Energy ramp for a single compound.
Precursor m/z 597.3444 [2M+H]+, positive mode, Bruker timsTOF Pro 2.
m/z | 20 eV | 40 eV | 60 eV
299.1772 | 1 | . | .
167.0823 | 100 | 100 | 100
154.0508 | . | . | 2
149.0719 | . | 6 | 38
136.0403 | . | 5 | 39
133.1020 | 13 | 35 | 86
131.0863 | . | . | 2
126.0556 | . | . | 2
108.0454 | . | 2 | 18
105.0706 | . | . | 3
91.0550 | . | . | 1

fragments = 167.0823 C8H11N2O2+; 149.0719 C8H9N2O+; 136.0403 C7H6NO2+; 133.1020 C10H13+; 108.0454 C6H6NO+
formula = C18H22N2O2
smiles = Cc1cc(O)nc(C(=O)N(C)C(C)c2ccc(C)cc2C)c1
